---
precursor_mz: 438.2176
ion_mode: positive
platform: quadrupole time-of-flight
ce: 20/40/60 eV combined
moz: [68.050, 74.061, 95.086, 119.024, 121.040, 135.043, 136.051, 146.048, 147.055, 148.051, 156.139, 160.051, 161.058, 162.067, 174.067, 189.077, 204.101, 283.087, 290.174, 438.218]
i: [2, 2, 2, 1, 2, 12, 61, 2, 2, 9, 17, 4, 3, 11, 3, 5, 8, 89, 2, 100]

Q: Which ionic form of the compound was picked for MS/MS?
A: [M+H]+
Q: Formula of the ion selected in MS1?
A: C20H32N5O4S+
Q: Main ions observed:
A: 189.077 C9H9N4O+; 162.067 C8H8N3O+; 160.051 C8H6N3O+; 156.139 C9H18NO+; 148.051 C7H6N3O+; 136.051 C6H6N3O+; 135.043 C8H7O2+
Q: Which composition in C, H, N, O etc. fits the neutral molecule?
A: C20H31N5O4S
Q: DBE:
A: 8
Q: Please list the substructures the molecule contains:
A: aniline nitrogen; sulfonamide; urea; pyridine; piperazine
Q: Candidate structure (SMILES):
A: O=S(C)(=O)N1CCN(c2ccc(NC(=O)N3CCOCC(C4CCC4)C3)cn2)CC1
Q: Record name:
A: 6-cyclobutyl-N-[6-(4-methanesulfonylpiperazin-1-yl)pyridin-3-yl]-1,4-oxazepane-4-carboxamide
